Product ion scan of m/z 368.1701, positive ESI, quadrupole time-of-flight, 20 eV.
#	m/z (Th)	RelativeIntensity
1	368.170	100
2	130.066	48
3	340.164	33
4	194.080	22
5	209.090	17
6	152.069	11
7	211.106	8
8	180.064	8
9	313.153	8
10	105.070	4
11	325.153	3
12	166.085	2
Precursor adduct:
[M+H]+
Which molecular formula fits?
C17H20F3N5O
Annotated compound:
2-{5-[(4-methylphenyl)methyl]-2H-1,2,3,4-tetrazol-2-yl}-1-[3-(trifluoromethyl)piperidin-1-yl]ethan-1-one
Give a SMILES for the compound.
Cc1ccc(Cc2nnn(CC(=O)N3CCCC(C(F)(F)F)C3)n2)cc1
